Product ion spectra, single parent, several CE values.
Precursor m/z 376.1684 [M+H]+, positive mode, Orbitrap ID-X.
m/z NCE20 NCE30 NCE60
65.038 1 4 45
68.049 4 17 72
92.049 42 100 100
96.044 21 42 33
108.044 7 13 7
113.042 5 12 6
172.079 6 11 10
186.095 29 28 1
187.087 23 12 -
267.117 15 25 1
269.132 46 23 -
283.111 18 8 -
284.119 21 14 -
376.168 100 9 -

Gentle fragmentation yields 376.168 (C19H26N3O3S+) as the main ion, while stronger fragmentation makes 92.049 (C6H6N+) the main ion.
FORMULA	C19H25N3O3S
SMILES	Cc1nocc1CN1CCOC2(CCS(=O)(=Nc3ccccc3)CC2)C1
NAME	4-[(3-methyl-1,2-oxazol-4-yl)methyl]-9-(phenylimino)-1-oxa-9lambda6-thia-4-azaspiro[5.5]undecan-9-one
